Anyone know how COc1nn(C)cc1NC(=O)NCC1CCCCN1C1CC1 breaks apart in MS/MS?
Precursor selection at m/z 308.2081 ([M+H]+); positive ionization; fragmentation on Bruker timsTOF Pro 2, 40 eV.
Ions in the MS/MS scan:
strong (>30%): 81.0706 98.0971 138.1286 154.0617 181.1344
medium (5-30%): 79.0549 84.0815 96.0565 96.0815 128.0826 139.0873 155.1551
Collision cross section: 174.5
